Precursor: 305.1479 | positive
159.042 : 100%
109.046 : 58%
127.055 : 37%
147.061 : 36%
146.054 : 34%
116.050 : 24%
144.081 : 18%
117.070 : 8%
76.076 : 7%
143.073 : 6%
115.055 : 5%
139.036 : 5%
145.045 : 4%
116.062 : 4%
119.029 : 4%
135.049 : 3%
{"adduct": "[M+H]+", "neutral_mass": "304.1399", "formula": "C14H19F3N2O2", "precursor_ion": "C14H20F3N2O2+", "rdbe": "5", "smiles": "CC(CO)NC(=O)NC(C)Cc1ccccc1C(F)(F)F", "name": "3-(1-hydroxypropan-2-yl)-1-{1-[2-(trifluoromethyl)phenyl]propan-2-yl}urea", "instrument": "Bruker timsTOF Pro 2", "collision_energy": "60 eV", "ccs": "161.0"}
